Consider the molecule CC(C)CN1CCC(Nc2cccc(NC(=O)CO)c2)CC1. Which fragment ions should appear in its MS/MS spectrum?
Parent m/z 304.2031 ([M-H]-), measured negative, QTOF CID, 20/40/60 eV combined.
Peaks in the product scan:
304.203	0.82
246.198	1.00
130.056	0.02
107.061	0.10
106.056	0.13
Ion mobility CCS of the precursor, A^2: 189.8
